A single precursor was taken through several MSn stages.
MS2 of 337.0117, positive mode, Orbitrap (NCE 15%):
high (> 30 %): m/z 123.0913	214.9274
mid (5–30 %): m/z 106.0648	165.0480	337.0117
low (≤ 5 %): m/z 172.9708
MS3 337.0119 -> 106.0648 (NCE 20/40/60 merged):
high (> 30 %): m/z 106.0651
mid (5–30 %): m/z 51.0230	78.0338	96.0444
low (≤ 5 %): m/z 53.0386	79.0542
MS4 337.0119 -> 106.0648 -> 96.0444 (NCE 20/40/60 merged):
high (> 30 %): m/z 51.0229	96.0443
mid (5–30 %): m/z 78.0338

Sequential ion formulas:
C13H14BrN4S+ -(C6H6BrN3S)-> C7H8N+
adduct	[M+H]+
formula	C13H13BrN4S
smiles	Brc1ccc(NC(S)=NCCc2ccccn2)nc1
